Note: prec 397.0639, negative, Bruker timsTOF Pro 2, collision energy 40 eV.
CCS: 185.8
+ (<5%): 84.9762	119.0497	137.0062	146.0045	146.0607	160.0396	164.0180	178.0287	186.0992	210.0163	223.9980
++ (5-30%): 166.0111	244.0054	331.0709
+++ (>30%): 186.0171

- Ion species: [M-H]-
- Major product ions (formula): 331.0709 C17H10F3N2O2-; 244.0054 C10H5F3NOS-; 186.0171 C8H3F3NO-
- Which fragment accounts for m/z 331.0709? C17H10F3N2O2-
- Elemental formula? C18H14F4N2O2S
- IHD? 11
- Tentative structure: O=C(Nc1cc(C(F)(F)F)ccc1F)C1CSCN1C(=O)c1ccccc1
